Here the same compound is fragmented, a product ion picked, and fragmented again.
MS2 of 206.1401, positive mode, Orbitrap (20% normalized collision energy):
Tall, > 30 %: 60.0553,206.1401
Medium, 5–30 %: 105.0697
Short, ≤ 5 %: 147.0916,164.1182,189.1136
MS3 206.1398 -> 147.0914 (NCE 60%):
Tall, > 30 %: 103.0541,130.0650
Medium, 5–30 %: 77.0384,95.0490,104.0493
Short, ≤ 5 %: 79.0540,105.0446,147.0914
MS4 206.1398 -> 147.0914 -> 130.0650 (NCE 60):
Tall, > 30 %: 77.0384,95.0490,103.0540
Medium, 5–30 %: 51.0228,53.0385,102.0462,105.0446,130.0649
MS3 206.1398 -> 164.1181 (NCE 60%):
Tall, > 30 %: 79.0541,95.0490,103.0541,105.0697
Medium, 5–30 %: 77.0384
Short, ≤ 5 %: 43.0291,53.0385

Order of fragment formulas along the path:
C10H16N5+ -(CH5N3)-> C9H11N2+ -(H3N)-> C9H8N+
C10H16N5+ -(CH2N2)-> C9H14N3+
Give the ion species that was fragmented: [M+H]+
Neutral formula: C10H15N5
What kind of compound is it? Organonitrogen compounds / Guanidines
Structure, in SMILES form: NC(N)=NC(N)=NCCc1ccccc1
Substance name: Phenformin
